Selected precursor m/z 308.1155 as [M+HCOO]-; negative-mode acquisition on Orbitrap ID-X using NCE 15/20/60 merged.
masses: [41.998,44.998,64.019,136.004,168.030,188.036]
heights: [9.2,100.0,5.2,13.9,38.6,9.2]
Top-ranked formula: C11H18FNO5
Structure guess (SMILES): COC(=O)CC(NC(=O)OC(C)(C)C)C(=O)CF
Any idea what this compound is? Boc-D-FMK
